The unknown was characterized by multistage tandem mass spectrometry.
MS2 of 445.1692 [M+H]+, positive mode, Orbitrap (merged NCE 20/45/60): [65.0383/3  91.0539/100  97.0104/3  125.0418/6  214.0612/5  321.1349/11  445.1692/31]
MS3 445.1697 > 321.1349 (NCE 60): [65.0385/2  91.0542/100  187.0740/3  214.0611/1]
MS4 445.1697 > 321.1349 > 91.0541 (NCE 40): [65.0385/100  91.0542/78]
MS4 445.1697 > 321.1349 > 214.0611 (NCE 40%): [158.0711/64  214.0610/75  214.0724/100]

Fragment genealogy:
C25H25N4O2S+ -(C7H8S)-> C18H17N4O2+ -(C11H10N4O2)-> C7H7+
C25H25N4O2S+ -(C7H8S)-> C18H17N4O2+ -(C7H9N)-> C11H8N3O2+
- Give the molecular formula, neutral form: C25H24N4O2S
- Structure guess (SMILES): CCC(NC(=O)c1ccc2c(c1)nc1n2CCN(Cc2ccccc2)C1=O)c1cccs1
